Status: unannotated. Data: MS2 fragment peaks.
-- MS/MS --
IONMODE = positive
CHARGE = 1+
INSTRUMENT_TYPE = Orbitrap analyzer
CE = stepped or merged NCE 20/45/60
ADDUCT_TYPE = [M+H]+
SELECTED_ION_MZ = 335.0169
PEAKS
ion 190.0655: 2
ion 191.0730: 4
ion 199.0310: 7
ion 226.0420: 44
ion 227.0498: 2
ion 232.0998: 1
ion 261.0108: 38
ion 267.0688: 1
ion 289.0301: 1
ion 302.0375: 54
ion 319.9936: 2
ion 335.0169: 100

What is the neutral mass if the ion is [M+H]+? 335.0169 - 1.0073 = 334.0096 Da.
Filtering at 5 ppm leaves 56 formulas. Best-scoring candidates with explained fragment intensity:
C9H5F3N6O3S +0.1 ppm, 94%
C6H10Cl2F2N8S +0.6 ppm, 96%
C16H12Cl2N2S -0.6 ppm, 100%
C10H9F2N4O3PS -1.4 ppm, 97%
C11H9ClF2N4O2S -2.0 ppm, 98%
best_formula=C16H12Cl2N2S ppm_error=-0.6 rdbe=11
Proposed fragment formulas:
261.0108 C14H9Cl2N+, loss of C2H4NS
226.0420 C14H9ClN+, loss of C2H4ClNS
191.0730 C14H9N+, loss of C2H4Cl2NS
Substructure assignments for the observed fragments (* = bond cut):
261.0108 *CN=C(c1cc(Cl)ccc1*)c1ccccc1Cl
These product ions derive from CN1C(=S)CN=C(c2ccccc2Cl)c2cc(Cl)ccc21, molecular formula C16H12Cl2N2S.
